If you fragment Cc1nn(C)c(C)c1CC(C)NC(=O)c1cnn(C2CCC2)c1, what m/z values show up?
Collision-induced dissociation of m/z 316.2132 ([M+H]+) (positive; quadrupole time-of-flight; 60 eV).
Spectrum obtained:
77.0394   0.031; 80.0504   0.060 C5H6N+; 82.0660   0.114; 94.0655   0.198 C6H8N+; 95.0245   1.000 C4H3N2O+; 95.0733   0.114
108.0812   0.028 C7H10N+; 109.0767   0.228 C6H9N2+; 111.0923   0.101 C6H11N2+; 121.0403   0.025 C6H5N2O+; 121.0764   0.078 C7H9N2+; 123.0923   0.407 C7H11N2+
135.0925   0.103 C8H11N2+; 136.0996   0.101 C8H12N2+; 149.0717   0.078 C8H9N2O+; 151.1236   0.299 C9H15N2+
